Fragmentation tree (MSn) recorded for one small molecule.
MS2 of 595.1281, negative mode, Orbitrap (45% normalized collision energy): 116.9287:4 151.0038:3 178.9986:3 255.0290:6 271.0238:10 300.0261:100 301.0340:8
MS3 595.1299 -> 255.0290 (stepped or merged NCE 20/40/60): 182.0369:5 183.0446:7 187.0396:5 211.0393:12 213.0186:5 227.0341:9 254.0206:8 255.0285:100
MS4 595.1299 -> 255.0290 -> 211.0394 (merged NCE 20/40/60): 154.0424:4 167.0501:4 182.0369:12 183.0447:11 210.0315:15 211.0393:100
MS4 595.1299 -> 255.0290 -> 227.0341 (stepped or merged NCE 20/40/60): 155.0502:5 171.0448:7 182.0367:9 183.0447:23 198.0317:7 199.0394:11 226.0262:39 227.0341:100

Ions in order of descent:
C26H27O16- -(C12H20O11)-> C14H7O5- -(CO2)-> C13H7O3-
C26H27O16- -(C12H20O11)-> C14H7O5- -(CO)-> C13H7O4-
adduct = [M-H]-
formula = C26H28O16
class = Phenylpropanoids and polyketides > Flavonoids > Flavonoid glycosides
smiles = O=c1c(OC2OC(CO)C(O)C(O)C2OC2OCC(O)(CO)C2O)c(-c2ccc(O)c(O)c2)oc2cc(O)cc(O)c12
main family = Asteraceae
